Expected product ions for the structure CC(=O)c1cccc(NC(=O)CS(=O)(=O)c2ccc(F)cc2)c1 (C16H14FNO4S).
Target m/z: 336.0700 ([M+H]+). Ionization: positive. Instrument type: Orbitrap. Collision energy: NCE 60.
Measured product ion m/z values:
136.0760/22 "C8H10NO+"
123.0357/26
95.0493/100
94.0653/37 "C6H8N+"
70.0652/24
